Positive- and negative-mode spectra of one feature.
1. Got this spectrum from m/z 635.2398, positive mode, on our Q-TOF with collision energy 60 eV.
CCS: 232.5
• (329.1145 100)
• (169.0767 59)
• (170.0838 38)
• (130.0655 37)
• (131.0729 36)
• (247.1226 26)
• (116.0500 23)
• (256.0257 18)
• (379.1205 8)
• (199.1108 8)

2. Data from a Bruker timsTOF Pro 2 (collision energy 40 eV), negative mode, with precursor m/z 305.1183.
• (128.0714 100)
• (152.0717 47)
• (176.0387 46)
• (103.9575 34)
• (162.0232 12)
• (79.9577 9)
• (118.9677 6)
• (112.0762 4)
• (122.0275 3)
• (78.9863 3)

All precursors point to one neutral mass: 306.1253 from 635.2398 as [2M+Na]+; 306.1256 from 305.1183 as [M-H]-.
Formula	C12H22N2O5S
Fragments	from the [M-H]- precursor, 176.0387 C6H10NO3S-, 162.0232 C5H8NO3S-, 152.0717 C8H10NO2-, 128.0714 C6H10NO2-, 103.9575 C2O3S-
Smiles	CCN(CC)S(=O)(=O)CC(=O)N1CCC(C)(C(=O)O)C1
